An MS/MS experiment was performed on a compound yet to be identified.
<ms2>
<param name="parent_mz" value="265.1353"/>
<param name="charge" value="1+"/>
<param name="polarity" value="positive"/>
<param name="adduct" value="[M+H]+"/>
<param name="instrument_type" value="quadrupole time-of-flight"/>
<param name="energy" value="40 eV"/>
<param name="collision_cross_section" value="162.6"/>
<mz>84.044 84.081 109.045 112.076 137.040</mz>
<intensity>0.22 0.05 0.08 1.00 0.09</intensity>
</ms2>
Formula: C14H17FN2O2. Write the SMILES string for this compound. CCN1CC(NC(=O)c2ccc(C)c(F)c2)CC1=O. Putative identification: N-(1-ethyl-5-oxopyrrolidin-3-yl)-3-fluoro-4-methylbenzamide.
